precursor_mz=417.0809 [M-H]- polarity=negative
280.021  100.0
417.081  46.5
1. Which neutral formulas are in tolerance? C14H16F2N6O5S (+2.6 ppm), C19H19ClN4O3S (+3.7 ppm), C14H11FN10O5 (-3.9 ppm), C12H22ClF3O10 (+6.7 ppm), C12H22F4O9S (-9.3 ppm); 270 CHNOPSFCl formulas within 10 ppm
2. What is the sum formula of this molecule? C19H19ClN4O3S
3. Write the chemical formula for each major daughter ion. 280.021 C13H11ClNO2S-
4. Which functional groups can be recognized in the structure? amide, aniline nitrogen, sulfonamide, benzene ring, pyrazole, aryl chloride
5. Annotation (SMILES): CN(c1ccccc1)S(=O)(=O)c1ccc(Cl)c(C(=O)NCCn2cccn2)c1
6. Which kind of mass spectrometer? Bruker timsTOF Pro 2
7. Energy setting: 20 eV
8. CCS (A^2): 193.0
